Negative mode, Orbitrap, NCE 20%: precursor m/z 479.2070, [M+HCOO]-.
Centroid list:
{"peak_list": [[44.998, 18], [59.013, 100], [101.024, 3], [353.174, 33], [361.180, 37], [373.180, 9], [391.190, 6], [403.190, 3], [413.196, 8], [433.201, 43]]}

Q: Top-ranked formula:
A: C24H31FO6
Q: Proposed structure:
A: CC(=O)OCC(=O)C1(O)C(C)CC2C3CCC4=CC(=O)C=CC4(C)C3(F)C(O)CC21C
Q: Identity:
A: Dexamethasone acetate
